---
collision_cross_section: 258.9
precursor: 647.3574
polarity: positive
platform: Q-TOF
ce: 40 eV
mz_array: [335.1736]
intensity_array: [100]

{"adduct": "[2M+Na]+", "formula": "C19H24N2O2", "fragments": "335.1736 C19H24N2NaO2+"}
